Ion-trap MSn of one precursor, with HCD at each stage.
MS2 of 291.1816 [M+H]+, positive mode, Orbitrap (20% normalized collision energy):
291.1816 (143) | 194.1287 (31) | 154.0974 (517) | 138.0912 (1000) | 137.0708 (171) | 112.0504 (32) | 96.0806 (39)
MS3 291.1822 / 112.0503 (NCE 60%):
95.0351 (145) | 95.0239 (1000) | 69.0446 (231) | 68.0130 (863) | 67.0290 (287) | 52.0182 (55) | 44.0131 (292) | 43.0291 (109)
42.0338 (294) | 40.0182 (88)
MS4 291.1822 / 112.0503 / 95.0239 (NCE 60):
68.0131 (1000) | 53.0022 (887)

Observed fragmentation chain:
C15H23N4O2+, minus C11H17NO gives C4H6N3O+, minus H3N gives C4H3N2O+
formula	C15H22N4O2
smiles	Cc1noc(C)c1C(C)(C)NC(=O)c1cnn(C(C)C)c1
